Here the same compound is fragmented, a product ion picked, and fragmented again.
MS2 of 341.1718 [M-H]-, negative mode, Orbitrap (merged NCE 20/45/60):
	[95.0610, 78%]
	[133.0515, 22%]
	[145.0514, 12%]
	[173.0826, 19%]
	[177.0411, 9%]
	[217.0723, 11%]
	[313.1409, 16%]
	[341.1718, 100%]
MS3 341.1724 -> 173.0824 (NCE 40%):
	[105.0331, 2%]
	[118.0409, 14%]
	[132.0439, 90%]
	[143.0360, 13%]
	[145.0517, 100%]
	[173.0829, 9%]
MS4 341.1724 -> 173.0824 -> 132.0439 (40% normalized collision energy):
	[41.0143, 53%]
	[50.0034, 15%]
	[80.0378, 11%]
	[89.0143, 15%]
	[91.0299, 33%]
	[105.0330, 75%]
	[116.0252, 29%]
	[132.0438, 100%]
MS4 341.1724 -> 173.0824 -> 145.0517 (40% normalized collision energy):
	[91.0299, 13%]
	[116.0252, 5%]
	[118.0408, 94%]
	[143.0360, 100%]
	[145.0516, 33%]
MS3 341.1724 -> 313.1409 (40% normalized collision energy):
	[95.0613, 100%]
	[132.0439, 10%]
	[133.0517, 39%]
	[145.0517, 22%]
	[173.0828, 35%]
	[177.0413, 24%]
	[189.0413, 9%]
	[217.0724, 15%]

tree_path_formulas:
C17H21N6O2- -(C8H12N2O2)-> C9H9N4- -(C3H5)-> C6H4N4-
C17H21N6O2- -(C8H12N2O2)-> C9H9N4- -(C2H4)-> C7H5N4-
C17H21N6O2- -(C2H4)-> C15H17N6O2-
Provide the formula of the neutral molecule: C17H22N6O2
Identify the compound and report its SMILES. CCn1c(NCCCn2nc(C)cc2C)nc2cc(C(=O)O)cnc21
Name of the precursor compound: 2-{[3-(3,5-dimethyl-1H-pyrazol-1-yl)propyl]amino}-3-ethyl-3H-imidazo[4,5-b]pyridine-6-carboxylic acid
